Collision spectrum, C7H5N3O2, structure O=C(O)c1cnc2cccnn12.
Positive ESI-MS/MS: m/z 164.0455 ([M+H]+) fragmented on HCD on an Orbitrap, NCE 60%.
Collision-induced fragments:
41.0385 / 4
42.0337 / 100
52.0180 / 16
53.0132 / 4
56.0492 / 8
64.0178 / 3
66.0335 / 26
69.0443 / 3
79.0287 / 14
80.0365 / 2
91.0287 / 5
93.0444 / 51
97.0393 / 39
120.0553 / 31 C6H6N3+
